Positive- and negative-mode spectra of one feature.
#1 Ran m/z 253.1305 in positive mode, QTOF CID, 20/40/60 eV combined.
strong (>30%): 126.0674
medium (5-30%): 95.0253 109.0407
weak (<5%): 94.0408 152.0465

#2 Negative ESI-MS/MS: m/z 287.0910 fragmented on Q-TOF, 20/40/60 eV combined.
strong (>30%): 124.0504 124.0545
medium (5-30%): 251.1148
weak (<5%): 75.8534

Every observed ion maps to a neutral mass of 252.1232 from 253.1305 as [M+H]+; 252.1216 from 287.0910 as [M+Cl]-.
1. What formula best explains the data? C11H16N4O3
2. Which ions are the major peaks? from the [M+H]+ precursor, 126.0674 C5H8N3O+; 109.0407 C5H5N2O+; 95.0253 C4H3N2O+; 94.0408 C4H4N3+
3. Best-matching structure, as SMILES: COc1nccc(NC(=O)NC2(CO)CCC2)n1
4. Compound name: 3-[1-(hydroxymethyl)cyclobutyl]-1-(2-methoxypyrimidin-4-yl)urea
